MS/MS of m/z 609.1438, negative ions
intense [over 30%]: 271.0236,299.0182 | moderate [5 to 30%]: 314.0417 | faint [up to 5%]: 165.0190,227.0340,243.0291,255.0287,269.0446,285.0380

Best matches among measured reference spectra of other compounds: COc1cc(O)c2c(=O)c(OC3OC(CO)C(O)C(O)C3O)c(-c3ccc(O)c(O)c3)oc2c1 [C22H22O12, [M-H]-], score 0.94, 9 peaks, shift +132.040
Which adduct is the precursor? [M-H]-
Formula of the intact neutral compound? C27H30O16
What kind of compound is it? Phenylpropanoids and polyketides > Flavonoids > Flavonoid glycosides
In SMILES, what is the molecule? COc1cc(O)c2c(=O)c(OC3OC(CO)C(O)C(O)C3OC3OCC(O)C(O)C3O)c(-c3ccc(O)c(O)c3)oc2c1
MS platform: Orbitrap ID-X
Energy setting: NCE 60
